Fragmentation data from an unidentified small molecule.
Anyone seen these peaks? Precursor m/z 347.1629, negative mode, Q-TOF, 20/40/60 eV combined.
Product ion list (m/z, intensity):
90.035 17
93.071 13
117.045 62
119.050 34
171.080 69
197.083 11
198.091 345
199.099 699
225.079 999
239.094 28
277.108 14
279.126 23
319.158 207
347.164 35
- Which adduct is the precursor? [M-H]-
- Neutral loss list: N2 (nitrogen) to 319.158
- What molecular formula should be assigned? C19H20N6O
- What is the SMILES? C#CCCC1(CCC(=O)Nc2cccc(-c3nc(C4CC4)n[nH]3)c2)N=N1
